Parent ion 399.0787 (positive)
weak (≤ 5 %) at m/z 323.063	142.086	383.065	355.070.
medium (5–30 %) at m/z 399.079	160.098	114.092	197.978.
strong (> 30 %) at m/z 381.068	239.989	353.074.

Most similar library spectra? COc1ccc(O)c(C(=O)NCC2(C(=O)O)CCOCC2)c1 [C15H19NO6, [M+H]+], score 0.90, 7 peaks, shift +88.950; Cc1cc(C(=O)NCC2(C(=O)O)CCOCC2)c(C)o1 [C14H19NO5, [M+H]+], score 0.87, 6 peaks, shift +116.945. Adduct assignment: [M+H]+. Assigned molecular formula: C17H19ClN2O5S. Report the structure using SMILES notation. c1(Cl)ccc2c(c1)NC(=O)C(CC(=O)NCC1(C(=O)O)CCOCC1)S2. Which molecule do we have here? 4-{[2-(6-chloro-3-oxo-3,4-dihydro-2H-1,4-benzothiazin-2-yl)acetamido]methyl}oxane-4-carboxylic acid. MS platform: Bruker timsTOF Pro 2. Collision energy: 20 eV. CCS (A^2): 194.6.
